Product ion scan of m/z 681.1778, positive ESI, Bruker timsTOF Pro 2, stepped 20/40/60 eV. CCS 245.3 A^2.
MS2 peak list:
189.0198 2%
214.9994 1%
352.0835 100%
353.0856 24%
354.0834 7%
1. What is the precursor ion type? [2M+Na]+
2. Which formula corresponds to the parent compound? C15H15N5O2S
3. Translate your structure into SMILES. c1(SCC(=O)Nc2cc(C)ccc2OC)ncnc2[nH]cnc12
